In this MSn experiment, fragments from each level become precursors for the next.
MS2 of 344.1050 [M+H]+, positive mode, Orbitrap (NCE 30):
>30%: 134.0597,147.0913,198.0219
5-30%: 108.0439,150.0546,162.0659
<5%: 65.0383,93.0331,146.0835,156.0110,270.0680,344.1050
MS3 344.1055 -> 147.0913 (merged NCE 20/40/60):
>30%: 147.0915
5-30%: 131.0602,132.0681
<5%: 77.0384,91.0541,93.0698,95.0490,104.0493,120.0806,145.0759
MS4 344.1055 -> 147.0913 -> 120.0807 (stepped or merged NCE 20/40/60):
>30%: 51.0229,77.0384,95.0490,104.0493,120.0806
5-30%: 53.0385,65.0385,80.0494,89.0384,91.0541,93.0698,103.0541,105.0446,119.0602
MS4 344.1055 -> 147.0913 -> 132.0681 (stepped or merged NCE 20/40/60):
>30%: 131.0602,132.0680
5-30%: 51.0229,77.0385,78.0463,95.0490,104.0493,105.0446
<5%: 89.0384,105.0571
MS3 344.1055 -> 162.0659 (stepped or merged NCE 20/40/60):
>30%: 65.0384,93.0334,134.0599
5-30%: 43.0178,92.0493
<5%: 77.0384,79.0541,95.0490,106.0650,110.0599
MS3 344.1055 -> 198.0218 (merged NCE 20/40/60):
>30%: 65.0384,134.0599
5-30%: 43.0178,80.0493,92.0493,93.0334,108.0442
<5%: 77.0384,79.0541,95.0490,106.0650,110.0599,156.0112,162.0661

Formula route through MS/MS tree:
C17H18N3O3S+ -(C8H7NO3S)-> C9H11N2+ -(CHN)-> C8H10N+
C17H18N3O3S+ -(C8H7NO3S)-> C9H11N2+ -(CH3)-> C8H8N2+
C17H18N3O3S+ -(C9H10N2)-> C8H8NO3S+
FORMULA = C17H17N3O3S
SMILES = CC(=O)Nc1ccc(S(=O)(=O)n2cnc3cc(C)c(C)cc32)cc1
